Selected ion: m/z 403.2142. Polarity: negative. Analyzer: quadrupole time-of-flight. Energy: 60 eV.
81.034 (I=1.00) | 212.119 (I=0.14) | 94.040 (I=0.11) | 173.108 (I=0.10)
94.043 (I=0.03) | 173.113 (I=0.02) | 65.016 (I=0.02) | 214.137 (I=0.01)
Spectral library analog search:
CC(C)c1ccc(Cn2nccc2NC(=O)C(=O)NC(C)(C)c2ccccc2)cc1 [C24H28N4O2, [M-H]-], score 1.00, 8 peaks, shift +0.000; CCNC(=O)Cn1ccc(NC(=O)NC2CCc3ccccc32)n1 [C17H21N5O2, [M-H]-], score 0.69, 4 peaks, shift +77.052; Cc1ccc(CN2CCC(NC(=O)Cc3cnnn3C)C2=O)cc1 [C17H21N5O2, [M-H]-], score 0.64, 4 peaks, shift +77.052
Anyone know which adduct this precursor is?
[M+HCOO]-
Determine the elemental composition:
C20H27FN4O
Fragment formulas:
173.108 C11H13N2-, 81.034 C5H5O-
Unsaturation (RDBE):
9
Connectivity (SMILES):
CN1CCN(C(=O)CC2CCN(Cc3ccc(C#N)c(F)c3)CC2)CC1
